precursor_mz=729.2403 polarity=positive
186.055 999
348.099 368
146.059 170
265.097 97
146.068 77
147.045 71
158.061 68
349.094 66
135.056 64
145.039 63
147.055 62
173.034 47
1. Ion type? [2M+H]+
2. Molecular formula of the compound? C19H16N4O4
3. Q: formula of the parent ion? C38H33N8O8+
4. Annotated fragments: 265.097 C16H13N2O2+, 186.055 C11H8NO2+, 146.059 C9H8NO+
5. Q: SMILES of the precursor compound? NC(=O)Nc1cccc(NC(=O)c2cc(-c3ccc4c(c3)CCO4)no2)c1
6. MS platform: Bruker timsTOF Pro 2
7. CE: 60 eV
8. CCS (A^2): 268.8
